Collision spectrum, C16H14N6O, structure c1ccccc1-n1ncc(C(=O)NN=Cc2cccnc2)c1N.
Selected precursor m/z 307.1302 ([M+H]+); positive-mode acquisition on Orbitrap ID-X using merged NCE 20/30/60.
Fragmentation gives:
HIGH (above 30% of base peak): 186.0661
MID (5-30%): 105.0444 119.0601 122.0710 131.0601 158.0711 160.0868 307.1301
LOW (below 5%): 79.0412 92.0491 143.0602 148.0504 169.0396 184.0506 185.0584
